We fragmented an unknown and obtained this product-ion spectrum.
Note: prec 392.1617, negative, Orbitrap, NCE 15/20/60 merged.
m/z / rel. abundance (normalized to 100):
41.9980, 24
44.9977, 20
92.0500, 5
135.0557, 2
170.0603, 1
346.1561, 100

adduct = [M+HCOO]-
formula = C21H21N3O2
smiles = c1cc(C(=O)NCCCNC(=O)c2ccc(C)nc2)c2ccccc2c1
